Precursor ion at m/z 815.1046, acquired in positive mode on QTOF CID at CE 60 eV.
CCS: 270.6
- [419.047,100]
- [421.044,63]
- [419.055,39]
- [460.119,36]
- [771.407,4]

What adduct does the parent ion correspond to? [2M+Na]+. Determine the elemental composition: C19H17BrN4O.
